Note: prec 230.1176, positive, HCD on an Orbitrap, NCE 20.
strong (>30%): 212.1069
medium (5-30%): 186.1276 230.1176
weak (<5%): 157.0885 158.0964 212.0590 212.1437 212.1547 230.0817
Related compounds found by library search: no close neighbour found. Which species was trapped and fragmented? [M+H]+. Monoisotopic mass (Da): 229.1103. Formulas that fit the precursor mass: C14H15NO2 (+0.2 ppm), C7H15N7S (-2.8 ppm), C9H18F3NS (-3.8 ppm), C9H16ClN5 (+3.9 ppm), C11H16FNO3 (-4.8 ppm); 7 CHNOPSFCl formulas within 5 ppm. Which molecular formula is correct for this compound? C14H15NO2. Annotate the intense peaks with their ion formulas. 212.1069 C14H14NO+; 186.1276 C13H16N+. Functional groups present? carboxylic acid, benzene ring. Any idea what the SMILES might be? CCn1cc(-c2ccccc2)c(C(=O)O)c1C.
